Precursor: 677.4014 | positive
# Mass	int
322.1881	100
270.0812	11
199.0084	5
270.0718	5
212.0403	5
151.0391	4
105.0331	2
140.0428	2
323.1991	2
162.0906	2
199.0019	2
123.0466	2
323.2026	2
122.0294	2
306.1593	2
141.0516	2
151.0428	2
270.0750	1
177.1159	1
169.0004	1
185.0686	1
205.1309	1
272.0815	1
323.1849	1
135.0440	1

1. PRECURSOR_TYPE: [2M+Na]+
2. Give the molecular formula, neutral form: C18H25N5O
3. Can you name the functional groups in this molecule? amide, benzene ring
4. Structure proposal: Cc1ccccc1-c1nnn(CC(=O)NC2CCCC(C)C2C)n1
5. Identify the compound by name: N-(2,3-dimethylcyclohexyl)-2-[5-(2-methylphenyl)-2H-1,2,3,4-tetrazol-2-yl]acetamide
6. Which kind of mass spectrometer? Bruker timsTOF Pro 2
7. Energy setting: 60 eV
8. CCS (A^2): 269.2
